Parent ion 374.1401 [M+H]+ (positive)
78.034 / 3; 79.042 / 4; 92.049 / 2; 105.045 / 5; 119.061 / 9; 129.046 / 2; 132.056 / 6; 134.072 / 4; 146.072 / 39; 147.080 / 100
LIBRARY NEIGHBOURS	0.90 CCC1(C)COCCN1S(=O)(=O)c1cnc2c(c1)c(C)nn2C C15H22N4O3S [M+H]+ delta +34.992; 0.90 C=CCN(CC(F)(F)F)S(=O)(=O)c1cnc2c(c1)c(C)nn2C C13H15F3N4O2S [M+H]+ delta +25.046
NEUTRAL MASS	373.1321
CANDIDATE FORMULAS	C10H25Cl2N9S (-0.7 ppm), C16H19N7O2S (+2.0 ppm), C14H24N5O3PS (-2.5 ppm), C18H20ClN5O2 (+6.1 ppm), C17H20N5O3P (+6.6 ppm); 93 CHNOPSFCl formulas within 10 ppm
FORMULA	C16H19N7O2S
FRAGMENTS	146.072 C8H8N3+; 132.056 C7H6N3+; 119.061 C7H7N2+
SMILES	O=S(=O)(Nc1nn(C(C)(C)C)cc1C#N)c1cnc2c(c1)c(C)nn2C
INSTRUMENT	Bruker timsTOF Pro 2
COLLISION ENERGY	60 eV
CCS	190.9
